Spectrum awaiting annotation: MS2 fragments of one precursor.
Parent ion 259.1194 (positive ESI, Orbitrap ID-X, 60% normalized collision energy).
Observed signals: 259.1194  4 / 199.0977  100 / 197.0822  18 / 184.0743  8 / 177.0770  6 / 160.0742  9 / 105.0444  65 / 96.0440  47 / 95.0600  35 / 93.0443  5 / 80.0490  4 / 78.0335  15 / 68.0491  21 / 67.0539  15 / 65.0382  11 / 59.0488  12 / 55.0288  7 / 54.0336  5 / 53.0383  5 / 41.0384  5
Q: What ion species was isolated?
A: [M+H]+
Q: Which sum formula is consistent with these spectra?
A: C13H14N4O2
Q: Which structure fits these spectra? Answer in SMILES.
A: COC(=O)C1CCn2c(nnc2-c2cccnc2)C1
